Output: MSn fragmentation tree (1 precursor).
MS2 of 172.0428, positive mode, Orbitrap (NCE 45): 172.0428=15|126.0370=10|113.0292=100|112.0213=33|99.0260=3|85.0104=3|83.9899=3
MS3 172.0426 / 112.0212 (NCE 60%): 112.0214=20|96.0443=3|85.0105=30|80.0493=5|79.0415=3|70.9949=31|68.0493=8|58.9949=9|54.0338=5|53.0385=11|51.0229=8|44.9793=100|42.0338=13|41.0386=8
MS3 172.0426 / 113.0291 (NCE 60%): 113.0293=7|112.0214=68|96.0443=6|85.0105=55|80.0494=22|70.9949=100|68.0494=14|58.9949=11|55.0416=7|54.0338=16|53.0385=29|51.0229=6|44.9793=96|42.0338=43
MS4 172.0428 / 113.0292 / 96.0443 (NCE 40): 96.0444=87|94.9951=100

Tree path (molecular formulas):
C7H10NO2S+, minus C2H4O2 gives C5H6NS+
C7H10NO2S+, minus C2H3O2 gives C5H7NS+
ADDUCT: [M+H]+
FORMULA: C7H9NO2S
SMILES: Cc1ncsc1CCC(=O)O
